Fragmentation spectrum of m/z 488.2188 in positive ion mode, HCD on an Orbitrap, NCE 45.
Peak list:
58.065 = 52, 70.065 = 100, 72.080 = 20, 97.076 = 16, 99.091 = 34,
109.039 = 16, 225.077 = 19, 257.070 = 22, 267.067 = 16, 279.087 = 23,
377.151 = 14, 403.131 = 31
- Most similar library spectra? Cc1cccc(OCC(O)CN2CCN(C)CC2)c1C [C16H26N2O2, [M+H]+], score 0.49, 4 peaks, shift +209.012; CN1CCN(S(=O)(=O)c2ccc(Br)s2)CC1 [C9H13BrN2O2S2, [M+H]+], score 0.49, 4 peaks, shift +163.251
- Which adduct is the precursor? [M+H]+
- What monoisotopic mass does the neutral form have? 487.2132
- Formula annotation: C26H26FN7O2
- Peak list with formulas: 99.091 C5H11N2+; 70.065 C4H8N+; 58.065 C3H8N+
- Lost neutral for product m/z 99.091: C21H16FN5O2
- Chemotaxonomic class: Piperazines
- Candidate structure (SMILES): C=CC(=O)Nc1cccc(Oc2nc(Nc3ccc(N4CCN(C)CC4)c(F)c3)nc3[nH]ccc23)c1
- Compound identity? Avitinib
